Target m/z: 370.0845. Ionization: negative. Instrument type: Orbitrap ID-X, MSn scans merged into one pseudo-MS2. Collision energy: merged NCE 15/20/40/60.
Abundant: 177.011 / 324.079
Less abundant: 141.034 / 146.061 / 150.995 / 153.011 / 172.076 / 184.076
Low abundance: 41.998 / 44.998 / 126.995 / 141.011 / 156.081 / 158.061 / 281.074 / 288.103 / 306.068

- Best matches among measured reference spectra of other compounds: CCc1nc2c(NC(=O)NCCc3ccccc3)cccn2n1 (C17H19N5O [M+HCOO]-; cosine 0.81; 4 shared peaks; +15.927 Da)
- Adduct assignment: [M+HCOO]-
- What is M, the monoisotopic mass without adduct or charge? 325.0870
- Predicted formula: C19H16ClNO2
- Precursor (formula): C20H17ClNO4-
- What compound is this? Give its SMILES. Cc1cccc(C)c1NC(=O)C1=Cc2cc(Cl)ccc2OC=C1
